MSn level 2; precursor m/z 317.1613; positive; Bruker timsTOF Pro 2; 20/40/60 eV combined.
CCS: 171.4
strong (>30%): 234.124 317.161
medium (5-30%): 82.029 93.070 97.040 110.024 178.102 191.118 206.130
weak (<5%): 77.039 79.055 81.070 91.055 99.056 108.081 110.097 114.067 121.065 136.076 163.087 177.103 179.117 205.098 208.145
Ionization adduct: [M+H]+
What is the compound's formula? C16H20N4O3
Putative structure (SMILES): CCc1nnc(C23CCCC2CN(C(=O)c2ocnc2C)C3)o1
